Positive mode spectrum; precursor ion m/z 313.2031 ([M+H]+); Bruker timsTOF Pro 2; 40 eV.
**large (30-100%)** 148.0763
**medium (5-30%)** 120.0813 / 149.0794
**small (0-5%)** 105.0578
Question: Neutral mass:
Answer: 312.1950
Question: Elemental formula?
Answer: C18H24N4O
Question: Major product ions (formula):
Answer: 148.0763 C9H10NO+, 120.0813 C8H10N+
Question: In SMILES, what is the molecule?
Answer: CN(C)c1ccc(C(=O)N2CCC(Cc3ncc[nH]3)CC2)cc1
